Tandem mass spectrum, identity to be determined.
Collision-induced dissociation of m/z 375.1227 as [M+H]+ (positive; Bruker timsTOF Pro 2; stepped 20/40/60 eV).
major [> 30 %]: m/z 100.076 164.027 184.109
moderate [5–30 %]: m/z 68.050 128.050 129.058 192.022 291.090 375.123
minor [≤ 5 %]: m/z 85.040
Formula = C18H19ClN4O3
Smiles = COC1CC(c2nnc(C)o2)N(C(=O)Cc2c[nH]c3ccc(Cl)cc23)C1
